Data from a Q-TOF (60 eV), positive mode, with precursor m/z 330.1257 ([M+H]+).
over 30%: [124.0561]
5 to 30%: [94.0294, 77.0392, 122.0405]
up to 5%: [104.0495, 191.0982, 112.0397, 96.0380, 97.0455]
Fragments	124.0561 C7H7FN+, 122.0405 C7H5FN+
Formula	C17H16FN3O3
Rdbe	11
Smiles	CN(C(=O)c1ncccc1O)C1CCN(c2ccccc2F)C1=O
Name	N-[1-(2-fluorophenyl)-2-oxopyrrolidin-3-yl]-3-hydroxy-N-methylpyridine-2-carboxamide
